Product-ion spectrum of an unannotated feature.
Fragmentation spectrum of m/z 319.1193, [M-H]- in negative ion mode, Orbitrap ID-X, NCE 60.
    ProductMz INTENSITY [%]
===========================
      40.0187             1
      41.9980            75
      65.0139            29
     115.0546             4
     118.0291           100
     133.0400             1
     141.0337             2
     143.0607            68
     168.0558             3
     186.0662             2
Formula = C18H16N4O2
Smiles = COc1ccc(C=NNC(=O)c2cc(-c3ccccc3)n[nH]2)cc1
